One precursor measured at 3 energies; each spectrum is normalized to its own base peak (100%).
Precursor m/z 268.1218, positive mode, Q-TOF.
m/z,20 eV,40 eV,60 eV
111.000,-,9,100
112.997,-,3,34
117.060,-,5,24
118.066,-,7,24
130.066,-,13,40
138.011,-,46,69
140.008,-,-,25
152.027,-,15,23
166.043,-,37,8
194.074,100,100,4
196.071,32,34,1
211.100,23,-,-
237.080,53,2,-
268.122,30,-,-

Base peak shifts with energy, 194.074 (C11H13ClN+) first, then 111.000 (C6H4Cl+) at the top of the ramp.
1. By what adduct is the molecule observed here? [M+H]+
2. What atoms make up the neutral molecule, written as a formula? C13H18ClN3O
3. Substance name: 1-[1-(2-chlorophenyl)piperidin-3-yl]-3-methylurea
4. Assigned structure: O=C(NC)NC1CCCN(c2ccccc2Cl)C1
